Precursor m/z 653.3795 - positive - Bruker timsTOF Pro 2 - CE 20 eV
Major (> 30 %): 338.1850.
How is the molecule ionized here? [2M+Na]+. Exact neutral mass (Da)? 315.1947. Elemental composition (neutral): C18H25N3O2. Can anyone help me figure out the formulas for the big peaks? 338.1850 C18H25N3NaO2+.
